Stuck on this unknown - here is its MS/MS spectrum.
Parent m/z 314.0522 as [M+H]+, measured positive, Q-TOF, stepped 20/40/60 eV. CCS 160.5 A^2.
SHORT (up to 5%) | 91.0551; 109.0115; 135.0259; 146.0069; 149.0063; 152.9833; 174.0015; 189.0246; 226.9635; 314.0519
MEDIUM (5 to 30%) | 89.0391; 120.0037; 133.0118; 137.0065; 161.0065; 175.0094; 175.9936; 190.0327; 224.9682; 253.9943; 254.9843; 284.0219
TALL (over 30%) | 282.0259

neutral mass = 313.0442
precursor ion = C13H16NO4S2+
fragments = 282.0259 C12H12NO3S2+, 253.9943 C10H8NO3S2+, 224.9682 C9H5O3S2+, 175.9936 C9H4O2S+, 133.0118 C8H5S+
neutral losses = CH4O (methanol) to 282.0259
formula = C13H15NO4S2
rdbe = 7
groups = ester, methoxy, sulfonamide, benzene ring, thiophene
name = methyl 3-[ethyl(methyl)sulfamoyl]-1-benzothiophene-2-carboxylate
smiles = CCN(C)S(=O)(=O)c1c(C(=O)OC)sc2ccccc12
